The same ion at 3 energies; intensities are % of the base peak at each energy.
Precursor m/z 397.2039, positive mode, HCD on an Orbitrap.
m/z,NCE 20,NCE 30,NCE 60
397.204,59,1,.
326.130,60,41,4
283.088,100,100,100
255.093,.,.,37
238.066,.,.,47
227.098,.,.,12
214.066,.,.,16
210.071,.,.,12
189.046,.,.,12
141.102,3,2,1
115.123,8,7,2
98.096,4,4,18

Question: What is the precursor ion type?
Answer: [M+H]+
Question: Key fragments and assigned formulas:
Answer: 326.130 C18H17FN3O2+, 283.088 C16H12FN2O2+, 255.093 C15H12FN2O+, 238.066 C15H9FNO+, 227.098 C14H12FN2+, 210.071 C14H9FN+, 98.096 C6H12N+
Question: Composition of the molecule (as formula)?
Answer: C22H25FN4O2
Question: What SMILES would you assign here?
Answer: Cc1[nH]c(C=C2C(=O)Nc3ccc(F)cc32)c(C)c1C(=O)NCCN1CCCC1
Question: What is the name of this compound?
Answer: Toceranib
